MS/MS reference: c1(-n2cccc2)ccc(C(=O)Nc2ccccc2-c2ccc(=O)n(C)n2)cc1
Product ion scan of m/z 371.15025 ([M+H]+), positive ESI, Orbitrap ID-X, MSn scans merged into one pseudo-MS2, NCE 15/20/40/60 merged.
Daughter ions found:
strong (>30%): 115.05418 142.06513 [C10H8N+] 170.06015 [C11H8NO+]
medium (5-30%): 63.02287 65.03852 89.03852 [C7H5+] 116.04944 141.05729 [C10H7N+]
weak (<5%): 114.04639 134.06006 140.04950 [C10H6N+]
